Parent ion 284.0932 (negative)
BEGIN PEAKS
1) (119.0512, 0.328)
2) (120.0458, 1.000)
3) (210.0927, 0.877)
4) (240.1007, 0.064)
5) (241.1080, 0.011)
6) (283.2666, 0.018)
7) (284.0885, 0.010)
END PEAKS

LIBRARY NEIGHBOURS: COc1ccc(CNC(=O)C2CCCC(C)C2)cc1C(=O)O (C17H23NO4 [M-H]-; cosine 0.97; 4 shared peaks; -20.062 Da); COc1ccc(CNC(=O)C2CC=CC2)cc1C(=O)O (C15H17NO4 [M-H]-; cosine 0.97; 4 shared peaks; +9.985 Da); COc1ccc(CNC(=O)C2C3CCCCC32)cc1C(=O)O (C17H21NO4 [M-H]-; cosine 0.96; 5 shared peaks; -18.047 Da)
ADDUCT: [M-H]-
NEUTRAL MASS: 285.1001
CANDIDATE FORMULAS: C8H17ClFN5O3 (+0.3 ppm), C16H15NO4 (+1.3 ppm), C13H16FNO5 (-2.7 ppm), C6H14ClF2N9 (-8.4 ppm); 33 CHNOPSFCl formulas within 10 ppm
FORMULA: C16H15NO4
FRAGMENTS: 210.0927 C14H12NO-, 120.0458 C7H6NO-, 119.0512 C8H7O-
SMILES: c1cccc(C(=O)NCc2ccc(OC)c(C(=O)O)c2)c1
INSTRUMENT: Bruker timsTOF Pro 2
COLLISION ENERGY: 20 eV
CCS: 176.6
